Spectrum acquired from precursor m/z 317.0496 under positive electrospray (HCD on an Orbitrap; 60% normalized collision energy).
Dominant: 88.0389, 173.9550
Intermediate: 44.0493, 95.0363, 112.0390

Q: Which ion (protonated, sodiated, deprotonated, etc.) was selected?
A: [M+H]+
Q: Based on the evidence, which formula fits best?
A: C12H17BrN2O3
Q: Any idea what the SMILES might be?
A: CC(C)(C)OC(=O)NCCOc1cncc(Br)c1
